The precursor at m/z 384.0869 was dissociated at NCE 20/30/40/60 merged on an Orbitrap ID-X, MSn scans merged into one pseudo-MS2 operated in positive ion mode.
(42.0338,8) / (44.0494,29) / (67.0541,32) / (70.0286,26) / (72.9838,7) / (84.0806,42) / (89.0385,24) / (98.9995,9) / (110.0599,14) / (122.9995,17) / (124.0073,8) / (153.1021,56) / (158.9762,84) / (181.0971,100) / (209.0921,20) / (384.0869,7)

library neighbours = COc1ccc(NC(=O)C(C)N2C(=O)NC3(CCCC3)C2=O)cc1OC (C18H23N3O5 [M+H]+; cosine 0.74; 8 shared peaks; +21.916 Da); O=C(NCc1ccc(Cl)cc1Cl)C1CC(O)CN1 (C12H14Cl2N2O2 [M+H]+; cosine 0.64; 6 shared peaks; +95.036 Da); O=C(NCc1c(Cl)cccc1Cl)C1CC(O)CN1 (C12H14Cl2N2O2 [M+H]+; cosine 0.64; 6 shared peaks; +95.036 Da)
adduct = [M+H]+
candidate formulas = C16H13N7O3S (-1.1 ppm), C17H19Cl2N3O3 (-1.9 ppm), C11H16F3N7OS2 (-3.6 ppm); 82 CHNOPSFCl formulas within 5 ppm
formula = C17H19Cl2N3O3
fragments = 181.0971 C9H13N2O2+, 158.9762 C7H5Cl2+, 153.1021 C8H13N2O+
smiles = CC(C(=O)NCc1ccc(Cl)cc1Cl)N1C(=O)NC2(CCCC2)C1=O
